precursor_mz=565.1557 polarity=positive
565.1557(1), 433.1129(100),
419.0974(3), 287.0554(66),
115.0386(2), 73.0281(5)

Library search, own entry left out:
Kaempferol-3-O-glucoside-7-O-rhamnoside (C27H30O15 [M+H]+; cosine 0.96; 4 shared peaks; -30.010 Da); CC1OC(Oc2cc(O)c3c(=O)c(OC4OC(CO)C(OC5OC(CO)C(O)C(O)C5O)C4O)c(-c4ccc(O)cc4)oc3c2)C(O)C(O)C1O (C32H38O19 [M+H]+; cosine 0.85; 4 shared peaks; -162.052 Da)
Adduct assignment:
[M+H]+
Formula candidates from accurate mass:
C22H30ClF5N2O5S (0.0 ppm), C26H28O14 (+0.9 ppm), C25H32ClF2O8P (-1.3 ppm), C24H30F2O11S (+1.3 ppm), C19H30FN8O5PS2 (-3.2 ppm); 377 CHNOPSFCl formulas within 5 ppm
Which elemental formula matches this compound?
C26H28O14
Biosynthetic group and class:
Shikimates and Phenylpropanoids > Flavonoids
Substructures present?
phenol, alcohol, glycoside, benzene ring
Identified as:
Kaenpferol 3-xyloside 7-rhamnoside
Structure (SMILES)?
CC1OC(Oc2cc(O)c3c(=O)c(OC4OCC(O)C(O)C4O)c(-c4ccc(O)cc4)oc3c2)C(O)C(O)C1O
Typical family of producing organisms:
Fabaceae
Which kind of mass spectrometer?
Orbitrap ID-X
CE:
15% (normalized)
